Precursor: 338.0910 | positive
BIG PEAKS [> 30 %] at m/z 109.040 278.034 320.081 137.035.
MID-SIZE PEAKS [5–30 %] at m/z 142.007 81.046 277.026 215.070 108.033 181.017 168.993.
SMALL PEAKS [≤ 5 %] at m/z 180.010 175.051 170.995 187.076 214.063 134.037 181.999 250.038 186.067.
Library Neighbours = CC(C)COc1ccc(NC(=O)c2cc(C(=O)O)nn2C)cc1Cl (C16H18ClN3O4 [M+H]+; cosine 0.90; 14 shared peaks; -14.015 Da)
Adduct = [M+H]+
Neutral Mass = 337.0829
Candidate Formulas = C12H17ClFN3O5 (-1.0 ppm), C15H16ClN3O4 (+2.3 ppm), C15H16ClF4NO (-5.7 ppm), C10H22ClF2N3OS2 (-7.0 ppm); 85 CHNOPSFCl formulas within 10 ppm
Formula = C15H16ClN3O4
Fragments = 320.081 C15H15ClN3O3+, 278.034 C12H9ClN3O3+, 142.007 C6H5ClNO+, 137.035 C6H5N2O2+, 109.040 C5H5N2O+, 81.046 C4H5N2+
Smiles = C(=O)(Nc1ccc(OCCC)c(Cl)c1)c1cc(C(=O)O)nn1C
Instrument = Bruker timsTOF Pro 2
Collision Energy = 40 eV
Ccs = 272.0
